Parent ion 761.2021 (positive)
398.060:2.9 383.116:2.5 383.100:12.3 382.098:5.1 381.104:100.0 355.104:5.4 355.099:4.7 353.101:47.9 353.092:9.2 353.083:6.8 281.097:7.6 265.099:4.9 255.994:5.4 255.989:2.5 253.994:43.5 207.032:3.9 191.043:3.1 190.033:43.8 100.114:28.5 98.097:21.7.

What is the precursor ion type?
[2M+H]+
Formula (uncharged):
C16H20N4O3S2
Top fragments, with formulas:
100.114 C6H14N+, 98.097 C6H12N+
Canonical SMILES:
Cc1nnsc1C(=O)Nc1ccc(S(=O)(=O)N2CCC(C)CC2)cc1
Instrument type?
Bruker timsTOF Pro 2
Which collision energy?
40 eV
